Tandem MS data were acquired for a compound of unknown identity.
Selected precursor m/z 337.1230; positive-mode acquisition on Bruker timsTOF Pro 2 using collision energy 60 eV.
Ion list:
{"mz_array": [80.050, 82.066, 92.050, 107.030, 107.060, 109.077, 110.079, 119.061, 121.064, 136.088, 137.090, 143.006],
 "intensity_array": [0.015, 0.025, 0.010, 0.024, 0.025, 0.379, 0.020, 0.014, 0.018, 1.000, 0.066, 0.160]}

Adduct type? [M+H]+. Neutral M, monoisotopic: 336.1153. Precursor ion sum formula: C16H19ClFN4O+. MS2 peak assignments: 143.006 C7H5ClF+. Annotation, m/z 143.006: C7H5ClF+. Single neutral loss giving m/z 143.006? C9H14N4O. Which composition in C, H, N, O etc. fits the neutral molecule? C16H18ClFN4O. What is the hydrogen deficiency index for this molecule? 9. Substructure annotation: amide, secondary amine, benzene ring, pyrazole, aryl fluoride, aryl chloride. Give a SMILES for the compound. CN(Cc1ccc(F)cc1Cl)C(=O)C1NCCc2c1cnn2C. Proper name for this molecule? N-[(2-chloro-4-fluorophenyl)methyl]-N,1-dimethyl-1H,4H,5H,6H,7H-pyrazolo[4,3-c]pyridine-4-carboxamide.
